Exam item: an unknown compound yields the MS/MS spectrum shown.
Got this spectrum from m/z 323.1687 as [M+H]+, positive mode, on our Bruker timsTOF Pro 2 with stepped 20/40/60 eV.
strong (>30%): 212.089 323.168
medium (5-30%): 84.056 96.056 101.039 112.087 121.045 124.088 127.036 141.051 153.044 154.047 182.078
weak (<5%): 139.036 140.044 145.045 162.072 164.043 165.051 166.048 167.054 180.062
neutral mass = 322.1605
fragments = 212.089 C11H12F2NO+; 182.078 C10H10F2N+; 154.047 C8H6F2N+; 141.051 C8H7F2+; 127.036 C7H5F2+; 121.045 C8H6F+; 112.087 C5H10N3+; 84.056 C3H6N3+
formula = C16H20F2N4O
rdbe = 8
name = 2-(2,4-difluorophenyl)-4-[(1-ethyl-4-methyl-1H-1,2,3-triazol-5-yl)methyl]morpholine
smiles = CCn1nnc(C)c1CN1CCOC(c2ccc(F)cc2F)C1
